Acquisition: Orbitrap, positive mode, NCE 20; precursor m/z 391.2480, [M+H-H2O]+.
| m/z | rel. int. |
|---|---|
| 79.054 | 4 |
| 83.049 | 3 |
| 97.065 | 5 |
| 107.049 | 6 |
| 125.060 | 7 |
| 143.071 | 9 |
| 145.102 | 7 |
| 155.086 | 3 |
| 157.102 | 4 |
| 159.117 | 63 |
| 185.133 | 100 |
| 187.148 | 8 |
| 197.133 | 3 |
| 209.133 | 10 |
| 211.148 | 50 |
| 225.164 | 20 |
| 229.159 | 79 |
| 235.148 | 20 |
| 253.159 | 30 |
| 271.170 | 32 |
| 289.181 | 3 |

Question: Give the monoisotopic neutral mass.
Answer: 408.2512
Question: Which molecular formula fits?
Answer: C23H36O6
Question: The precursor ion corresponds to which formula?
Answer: C23H35O5+
Question: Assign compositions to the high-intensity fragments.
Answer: 229.159 C16H21O+, 185.133 C14H17+, 159.117 C12H15+
Question: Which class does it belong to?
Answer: Medium-chain hydroxy acids and derivatives
Question: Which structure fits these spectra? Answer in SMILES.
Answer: CCC(C)C(=O)OC1CCC=C2C=CC(C)C(CCC(O)CC(O)CC(=O)O)C21
Question: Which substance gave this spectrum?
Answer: Mevinic acid
Question: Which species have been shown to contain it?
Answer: Penicillium javanicum, Penicillium citrinum
